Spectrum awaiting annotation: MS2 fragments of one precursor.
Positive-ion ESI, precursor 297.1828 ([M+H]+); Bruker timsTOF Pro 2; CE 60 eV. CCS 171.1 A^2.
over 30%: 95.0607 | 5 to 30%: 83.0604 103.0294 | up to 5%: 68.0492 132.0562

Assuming [M+H]+, what neutral mass results? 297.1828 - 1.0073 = 296.1755 Da.
The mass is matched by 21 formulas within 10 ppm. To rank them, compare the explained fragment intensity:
C13H21FN6O -1.9 ppm, 100%
C16H20N6 +2.0 ppm, 100%
C13H24N6S -9.4 ppm, 100%
C15H24N2O4 +6.5 ppm, 95%
Rather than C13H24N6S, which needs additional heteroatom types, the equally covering C16H20N6 is selected (+2.0 ppm, RDBE 10).
My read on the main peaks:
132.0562 C7H6N3+, loss of C9H15N3
103.0294 C6H3N2+, loss of C10H18N4
95.0607 C5H7N2+, loss of C11H14N4
83.0604 C4H7N2+, loss of C12H14N4
68.0492 C4H6N+, loss of C12H15N5
The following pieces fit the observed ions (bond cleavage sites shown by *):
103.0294 *c1ccc(C#N)cn1
95.0607 *Cc1cncn1C
83.0604 *c1cncn1C
Compound: 6-(4-{[(1-methyl-1H-imidazol-5-yl)methyl]amino}piperidin-1-yl)pyridine-3-carbonitrile. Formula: C16H20N6. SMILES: Cn1cncc1CNC1CCN(c2ccc(C#N)cn2)CC1.
